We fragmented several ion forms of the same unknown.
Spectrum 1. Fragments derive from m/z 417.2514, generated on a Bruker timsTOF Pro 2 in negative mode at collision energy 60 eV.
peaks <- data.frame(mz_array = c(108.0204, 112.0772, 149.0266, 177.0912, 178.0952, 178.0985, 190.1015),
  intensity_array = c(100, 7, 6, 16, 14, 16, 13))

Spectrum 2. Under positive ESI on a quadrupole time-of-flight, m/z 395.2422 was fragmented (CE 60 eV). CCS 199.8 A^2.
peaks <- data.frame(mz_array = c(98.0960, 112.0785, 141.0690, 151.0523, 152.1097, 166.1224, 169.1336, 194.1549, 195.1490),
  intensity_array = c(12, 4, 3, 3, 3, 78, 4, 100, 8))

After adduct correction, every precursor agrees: 372.2532 from 417.2514 as [M+HCOO]-, 372.2530 from 395.2422 as [M+Na]+.
Molecular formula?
C21H32N4O2
Assign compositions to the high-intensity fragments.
from the [M+HCOO]- precursor, 178.0985 C9H12N3O-; 112.0772 C6H10NO-; 108.0204 C4H2N3O-
What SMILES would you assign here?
C(C(=O)Nc1cnn(CC2CCCCN2C(=O)CC2CCC2)c1)C1CCC1
